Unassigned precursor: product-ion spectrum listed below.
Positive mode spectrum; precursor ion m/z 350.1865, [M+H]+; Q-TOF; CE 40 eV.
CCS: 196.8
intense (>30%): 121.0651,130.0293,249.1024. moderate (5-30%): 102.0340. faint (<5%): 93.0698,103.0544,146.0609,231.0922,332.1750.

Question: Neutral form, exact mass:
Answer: 349.1790
Question: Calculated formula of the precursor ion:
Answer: C21H24N3O2+
Question: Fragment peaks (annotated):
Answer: 249.1024 C16H13N2O+, 130.0293 C8H4NO+, 102.0340 C7H4N+
Question: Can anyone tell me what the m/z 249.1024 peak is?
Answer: C16H13N2O+
Question: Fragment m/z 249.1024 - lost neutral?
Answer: C5H11NO
Question: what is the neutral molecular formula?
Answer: C21H23N3O2
Question: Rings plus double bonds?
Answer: 12
Question: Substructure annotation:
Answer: amide, alcohol, tertiary amine, nitrile, benzene ring, piperidine
Question: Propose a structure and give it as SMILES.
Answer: C(=O)(Nc1ccc(CCN2CCC(O)CC2)cc1)c1ccc(C#N)cc1
